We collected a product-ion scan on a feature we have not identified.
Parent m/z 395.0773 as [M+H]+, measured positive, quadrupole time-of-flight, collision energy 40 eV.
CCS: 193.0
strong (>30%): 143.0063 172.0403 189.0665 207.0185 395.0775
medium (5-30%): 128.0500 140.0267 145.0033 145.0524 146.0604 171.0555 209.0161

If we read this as [M+H]+, the neutral should be 395.0773 - 1.0073 = 394.0700 Da.
Of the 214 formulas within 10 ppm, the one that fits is C19H14ClF3N2O2 (+1.1 ppm, RDBE 12).
Interpretation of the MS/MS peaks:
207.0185 C9H7ClF3+, loss of C10H8N2O2
189.0665 C10H9N2O2+, loss of C9H6ClF3
172.0403 C10H6NO2+, loss of C9H9ClF3N
171.0555 C10H7N2O+, loss of C9H8ClF3O
146.0604 C9H8NO+, loss of C10H7ClF3NO
128.0500 C9H6N+, loss of C10H9ClF3NO2
Observed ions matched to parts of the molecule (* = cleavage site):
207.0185 *C(CC(F)(F)F)c1ccc(Cl)cc1
189.0665 *NC(=O)c1c[nH]c(=O)c2ccccc12
172.0403 *C(=O)c1c[nH]c(=O)c2ccccc12
146.0604 *c1c[nH]c(=O)c2ccccc12
Formula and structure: C19H14ClF3N2O2; O=C(NC(CC(F)(F)F)c1ccc(Cl)cc1)c1c[nH]c(=O)c2ccccc12
